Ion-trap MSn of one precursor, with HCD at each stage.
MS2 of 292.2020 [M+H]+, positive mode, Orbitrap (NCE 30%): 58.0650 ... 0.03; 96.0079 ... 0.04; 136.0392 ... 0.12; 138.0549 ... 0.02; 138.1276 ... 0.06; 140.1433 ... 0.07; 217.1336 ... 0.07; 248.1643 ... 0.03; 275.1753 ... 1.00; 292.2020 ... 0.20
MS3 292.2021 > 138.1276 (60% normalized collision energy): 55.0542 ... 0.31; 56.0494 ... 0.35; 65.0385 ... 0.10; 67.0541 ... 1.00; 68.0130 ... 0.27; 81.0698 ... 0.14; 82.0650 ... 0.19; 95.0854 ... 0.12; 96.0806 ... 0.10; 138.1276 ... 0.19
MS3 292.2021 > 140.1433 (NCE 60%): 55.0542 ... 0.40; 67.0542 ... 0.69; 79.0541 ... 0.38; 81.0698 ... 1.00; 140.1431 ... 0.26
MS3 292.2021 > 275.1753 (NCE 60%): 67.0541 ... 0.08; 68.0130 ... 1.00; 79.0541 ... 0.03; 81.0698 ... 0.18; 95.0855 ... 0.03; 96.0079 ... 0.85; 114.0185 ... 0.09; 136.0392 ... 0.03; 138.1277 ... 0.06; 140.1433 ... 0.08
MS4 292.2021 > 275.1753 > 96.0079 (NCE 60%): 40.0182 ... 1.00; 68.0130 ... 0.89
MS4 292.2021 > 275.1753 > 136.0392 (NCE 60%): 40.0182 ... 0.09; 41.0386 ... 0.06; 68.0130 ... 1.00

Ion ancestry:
C16H26N3O2+ -(C7H10N2O2)-> C9H16N+
C16H26N3O2+ -(C7H8N2O2)-> C9H18N+
C16H26N3O2+ -(H3N)-> C16H23N2O2+ -(C12H21N)-> C4H2NO2+
C16H26N3O2+ -(H3N)-> C16H23N2O2+ -(C9H17N)-> C7H6NO2+
{"formula": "C16H25N3O2", "smiles": "CC(C)(N)c1nocc1C(=O)N1CCC2(CCCCC2)C1"}
